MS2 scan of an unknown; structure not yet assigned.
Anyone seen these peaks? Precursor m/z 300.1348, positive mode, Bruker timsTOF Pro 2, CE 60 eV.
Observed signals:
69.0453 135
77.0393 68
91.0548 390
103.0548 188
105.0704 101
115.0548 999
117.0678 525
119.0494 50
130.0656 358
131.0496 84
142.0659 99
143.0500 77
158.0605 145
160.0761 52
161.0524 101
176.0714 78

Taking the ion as [M+H]+, the neutral mass is 300.1348 - 1.0073 = 299.1275 Da.
Q: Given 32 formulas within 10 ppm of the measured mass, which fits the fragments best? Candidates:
C16H17N3O3 +1.8 ppm, 82%
C10H18N7O2P +5.2 ppm, 85%
C9H14FN9O2 +6.9 ppm, 85%
C14H16F3N3O +10.0 ppm, 83%
Equal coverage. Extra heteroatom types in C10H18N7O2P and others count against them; C16H17N3O3 stands (+1.8 ppm, RDBE 10).
Fragment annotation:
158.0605 C10H8NO+, loss of C6H10N2O2
130.0656 C9H8N+, loss of C7H10N2O3
115.0548 C9H7+, loss of C7H11N3O3
103.0548 C8H7+, loss of C8H11N3O3
91.0548 C7H7+, loss of C9H11N3O3; benzyl/tropylium
Parts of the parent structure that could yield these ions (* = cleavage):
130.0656 *c1cccc2c1CCN(*)C2
We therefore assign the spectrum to O=C(O)c1cccc2c1CCN(C(=O)CCn1cccn1)C2, a compound of formula C16H17N3O3.
